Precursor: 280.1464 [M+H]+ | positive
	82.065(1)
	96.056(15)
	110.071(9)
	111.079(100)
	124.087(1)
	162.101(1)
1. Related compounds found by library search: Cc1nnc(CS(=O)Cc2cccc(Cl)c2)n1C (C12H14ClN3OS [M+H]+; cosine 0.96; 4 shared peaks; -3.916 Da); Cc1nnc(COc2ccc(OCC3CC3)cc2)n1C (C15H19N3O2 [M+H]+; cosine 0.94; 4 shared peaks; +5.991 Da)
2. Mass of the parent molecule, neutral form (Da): 279.1383
3. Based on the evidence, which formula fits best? C14H18FN3O2
4. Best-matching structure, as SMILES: Cc1nnc(COc2ccc(F)cc2OC(C)C)n1C
5. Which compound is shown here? 3-{[4-fluoro-2-(propan-2-yloxy)phenoxy]methyl}-4,5-dimethyl-4H-1,2,4-triazole
6. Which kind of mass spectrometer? Bruker timsTOF Pro 2
7. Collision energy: 60 eV
8. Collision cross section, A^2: 163.0
